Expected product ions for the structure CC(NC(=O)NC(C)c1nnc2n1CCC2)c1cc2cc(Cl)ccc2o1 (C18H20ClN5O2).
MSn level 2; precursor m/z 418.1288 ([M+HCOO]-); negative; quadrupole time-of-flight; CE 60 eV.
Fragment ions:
strong (>30%): 153.0108 [C8H6ClO-] 194.0379 [C10H9ClNO-]
medium (5-30%): 96.0333 117.0368
weak (<5%): 95.0317 150.9969 [C8H4ClO-] 177.0103 [C10H6ClO-]
